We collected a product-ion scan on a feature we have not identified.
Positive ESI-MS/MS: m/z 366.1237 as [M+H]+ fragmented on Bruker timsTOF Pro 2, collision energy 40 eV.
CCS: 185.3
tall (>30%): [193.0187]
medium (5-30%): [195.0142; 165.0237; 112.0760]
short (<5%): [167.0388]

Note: [M+H]+ assumed; M = 366.1237 - 1.0073 = 365.1164 Da.
Formula: C15H19N5O4S, +1.8 ppm, RDBE 9 (one of 101 candidates at 10 ppm).
How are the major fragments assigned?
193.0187 C7H5N4OS+, loss of C8H15NO3
167.0388 C6H7N4S+, loss of C9H13NO4
165.0237 C6H5N4S+, loss of C9H15NO4
112.0760 C6H10NO+, loss of C9H10N4O3S
The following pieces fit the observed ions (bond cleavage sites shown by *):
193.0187 *C(=O)c1sc(-c2nnc[nH]2)nc1C
167.0388 *c1sc(-c2nnc[nH]2)nc1C
165.0237 *c1sc(-c2nnc[nH]2)nc1C
112.0760 *CN(*)CC1CCCO1
Name: 3-{1-[4-methyl-2-(4H-1,2,4-triazol-3-yl)-1,3-thiazol-5-yl]-N-[(oxolan-2-yl)methyl]formamido}propanoic acid; Formula: C15H19N5O4S; SMILES: Cc1nc(-c2nnc[nH]2)sc1C(=O)N(CCC(=O)O)CC1CCCO1
